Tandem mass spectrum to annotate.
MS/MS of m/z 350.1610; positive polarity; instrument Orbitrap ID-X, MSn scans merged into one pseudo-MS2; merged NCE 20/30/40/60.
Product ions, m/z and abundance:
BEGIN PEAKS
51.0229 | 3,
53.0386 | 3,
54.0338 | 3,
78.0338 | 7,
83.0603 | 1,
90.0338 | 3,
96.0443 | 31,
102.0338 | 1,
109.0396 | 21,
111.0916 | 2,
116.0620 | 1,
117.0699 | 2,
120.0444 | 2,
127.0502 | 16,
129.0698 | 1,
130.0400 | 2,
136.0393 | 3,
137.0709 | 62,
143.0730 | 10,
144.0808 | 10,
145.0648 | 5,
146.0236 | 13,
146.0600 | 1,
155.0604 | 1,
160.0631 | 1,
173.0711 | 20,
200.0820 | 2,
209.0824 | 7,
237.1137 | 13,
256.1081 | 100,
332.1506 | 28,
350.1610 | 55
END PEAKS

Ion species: [M+H]+. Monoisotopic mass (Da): 349.1539. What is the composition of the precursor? C19H20N5O2+. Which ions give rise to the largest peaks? 332.1506 C19H18N5O+, 256.1081 C14H14N3O2+, 209.0824 C12H9N4+, 146.0236 C8H4NO2+, 137.0709 C7H9N2O+, 109.0396 C5H5N2O+, 78.0338 C5H4N+. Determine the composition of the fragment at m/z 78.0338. C5H4N+. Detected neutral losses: H2O (water) to 332.1506. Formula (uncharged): C19H19N5O2. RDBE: 13. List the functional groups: amide; benzene ring; pyridine; pyrazole. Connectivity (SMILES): CCn1nc(C)cc1C(=O)Nc1cccc(C(=O)Nc2ccccn2)c1.
